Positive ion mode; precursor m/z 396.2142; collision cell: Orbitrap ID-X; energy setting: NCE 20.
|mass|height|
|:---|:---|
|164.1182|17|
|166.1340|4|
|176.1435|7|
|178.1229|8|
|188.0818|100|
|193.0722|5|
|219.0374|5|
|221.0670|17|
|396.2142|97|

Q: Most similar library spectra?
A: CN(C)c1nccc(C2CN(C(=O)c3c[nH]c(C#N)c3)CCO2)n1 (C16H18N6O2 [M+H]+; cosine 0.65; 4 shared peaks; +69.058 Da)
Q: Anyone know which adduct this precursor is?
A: [M+H]+
Q: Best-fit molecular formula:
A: C20H25N7O2
Q: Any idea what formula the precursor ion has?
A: C20H26N7O2+
Q: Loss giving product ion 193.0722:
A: C12H17N3
Q: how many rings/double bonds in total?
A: 12
Q: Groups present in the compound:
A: amide, lactam, pyridine, pyrazole
Q: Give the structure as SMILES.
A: Cc1cc(N2CCCC(NC(=O)c3cnc4c(cnn4C(C)C)c3)C2=O)n(C)n1
